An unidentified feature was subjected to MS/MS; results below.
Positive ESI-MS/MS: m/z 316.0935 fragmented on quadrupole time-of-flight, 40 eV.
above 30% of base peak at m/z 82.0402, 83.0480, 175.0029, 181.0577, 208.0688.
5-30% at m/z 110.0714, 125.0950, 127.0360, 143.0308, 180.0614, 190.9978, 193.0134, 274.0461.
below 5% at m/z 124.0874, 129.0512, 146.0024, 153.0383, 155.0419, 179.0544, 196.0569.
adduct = [M+H]+
formula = C13H15F2N3O2S
smiles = Cc1cc(S(=O)(=O)Nc2ccn(C(C)C)n2)c(F)cc1F
name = 2,4-difluoro-5-methyl-N-[1-(propan-2-yl)-1H-pyrazol-3-yl]benzene-1-sulfonamide
